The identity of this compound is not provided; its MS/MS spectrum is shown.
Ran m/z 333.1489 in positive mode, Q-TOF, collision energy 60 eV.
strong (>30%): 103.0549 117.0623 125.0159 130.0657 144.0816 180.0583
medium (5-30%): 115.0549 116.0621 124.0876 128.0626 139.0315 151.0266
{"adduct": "[M+H]+", "formula": "C17H21ClN4O", "smiles": "Cn1c(CN2CCOC(c3ccccc3Cl)C2)nnc1C1CC1"}
